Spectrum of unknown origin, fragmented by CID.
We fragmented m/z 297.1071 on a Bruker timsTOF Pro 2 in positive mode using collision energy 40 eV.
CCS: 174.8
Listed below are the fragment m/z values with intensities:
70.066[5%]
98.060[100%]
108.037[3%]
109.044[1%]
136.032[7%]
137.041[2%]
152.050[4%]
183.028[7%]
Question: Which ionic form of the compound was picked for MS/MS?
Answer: [M+H]+
Question: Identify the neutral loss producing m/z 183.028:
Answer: C5H10N2O
Question: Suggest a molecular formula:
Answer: C14H17FN2O2S
Question: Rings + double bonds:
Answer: 7
Question: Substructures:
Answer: amide; lactam; thioether; benzene ring; aryl fluoride
Question: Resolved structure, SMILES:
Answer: C(SC)c1cc(C(=O)NC2CC(=O)N(C)C2)ccc1F
